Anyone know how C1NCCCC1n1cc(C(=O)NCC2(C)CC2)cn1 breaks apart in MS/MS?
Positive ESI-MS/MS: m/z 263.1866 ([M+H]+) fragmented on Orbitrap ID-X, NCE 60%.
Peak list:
Tall (>30%)	84.0804 [C5H10N+]
Medium (5-30%)	55.0540 [C4H7+] 56.0492 [C3H6N+] 86.0960 [C5H12N+] 95.0236 [C4H3N2O+]
Short (<5%)	67.0539 [C5H7+] 69.0695 [C5H9+]
